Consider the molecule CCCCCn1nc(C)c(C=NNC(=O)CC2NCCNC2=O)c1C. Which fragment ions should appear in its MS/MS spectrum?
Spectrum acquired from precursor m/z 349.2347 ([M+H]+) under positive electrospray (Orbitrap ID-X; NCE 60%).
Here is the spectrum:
strong (>30%): 99.0552 [C4H7N2O+] 71.0603 [C3H7N2+]
medium (5-30%): 209.1763 [C11H21N4+] 167.1544 [C10H19N2+] 139.0979 [C6H11N4+] 122.0713 [C6H8N3+] 97.0761 [C5H9N2+] 71.0854 [C5H11+]
